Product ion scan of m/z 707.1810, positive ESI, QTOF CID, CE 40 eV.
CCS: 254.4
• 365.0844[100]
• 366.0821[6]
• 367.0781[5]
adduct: [2M+Na]+
formula: C17H15FN4OS
precursor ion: C34H30F2N8NaO2S2+
fragments: 365.0844 C17H15FN4NaOS+
